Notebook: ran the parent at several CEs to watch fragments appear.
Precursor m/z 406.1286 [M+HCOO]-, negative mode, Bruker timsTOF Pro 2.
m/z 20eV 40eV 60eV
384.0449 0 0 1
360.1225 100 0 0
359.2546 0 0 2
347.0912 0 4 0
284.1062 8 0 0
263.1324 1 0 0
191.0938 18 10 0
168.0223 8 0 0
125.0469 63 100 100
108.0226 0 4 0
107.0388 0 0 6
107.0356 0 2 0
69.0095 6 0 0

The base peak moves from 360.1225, C17H19ClN5O2-, at the lowest energy to 125.0469, C4H5N4O-, at the highest.
{"fragments": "360.1225 C17H19ClN5O2-, 191.0938 C9H11N4O-, 125.0469 C4H5N4O-", "formula": "C17H20ClN5O2", "smiles": "Cc1ccc(C(=O)N2CCC(n3cnc(C(N)=O)c3N)CC2)c(Cl)c1", "name": "5-amino-1-[1-(2-chloro-4-methylbenzoyl)piperidin-4-yl]-1H-imidazole-4-carboxamide"}
